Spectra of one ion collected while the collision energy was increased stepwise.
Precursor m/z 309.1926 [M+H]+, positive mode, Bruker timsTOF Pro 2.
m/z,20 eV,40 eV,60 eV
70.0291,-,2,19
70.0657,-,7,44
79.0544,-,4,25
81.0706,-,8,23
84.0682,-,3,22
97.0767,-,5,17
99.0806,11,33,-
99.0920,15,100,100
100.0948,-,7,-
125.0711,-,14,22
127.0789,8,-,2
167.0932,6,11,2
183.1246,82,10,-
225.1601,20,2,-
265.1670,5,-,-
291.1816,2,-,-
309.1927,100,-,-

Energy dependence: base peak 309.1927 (C15H25N4O3+) at low CE -> 99.0920 (C5H11N2+) at high CE.
Formula	C15H24N4O3
Smiles	Cc1nc(CN2CCN(C(=O)C3CCCOC3C)CC2)no1
